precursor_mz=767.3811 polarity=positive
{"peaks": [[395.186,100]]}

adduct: [2M+Na]+
formula: C20H25FN4O2
instrument: Bruker timsTOF Pro 2
collision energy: 60 eV
ccs: 277.1
